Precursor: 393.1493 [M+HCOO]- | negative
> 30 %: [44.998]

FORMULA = C18H24N2O3S
SMILES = Cc1noc(C)c1CCC(=O)NCC1(c2ccsc2)CCOCC1
INSTRUMENT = Orbitrap ID-X
COLLISION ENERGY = NCE 60
